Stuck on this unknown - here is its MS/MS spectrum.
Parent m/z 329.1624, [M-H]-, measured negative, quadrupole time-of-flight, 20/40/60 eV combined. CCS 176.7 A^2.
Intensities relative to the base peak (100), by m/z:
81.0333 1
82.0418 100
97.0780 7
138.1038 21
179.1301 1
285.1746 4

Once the [M-H]- adduct is accounted for, M = 329.1624 + 1.0073 = 330.1697 Da.
Taking C17H22N4O3 from the 39 candidates at 10 ppm (+1.5 ppm error, RDBE 9).
Main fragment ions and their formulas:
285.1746 C16H21N4O-, loss of carbon dioxide (CO2)
138.1038 C7H12N3-, loss of C10H9NO3
82.0418 C3H4N3-, loss of C14H17NO3
Fragments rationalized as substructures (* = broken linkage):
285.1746 *C1c2ccccc2OCCN1Cc1ncnn1CC(C)C
138.1038 *Cc1ncnn1CC(C)C
Structure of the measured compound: 4-{[1-(2-methylpropyl)-1H-1,2,4-triazol-5-yl]methyl}-2,3,4,5-tetrahydro-1,4-benzoxazepine-5-carboxylic acid, C17H22N4O3, CC(C)Cn1ncnc1CN1CCOc2ccccc2C1C(=O)O.
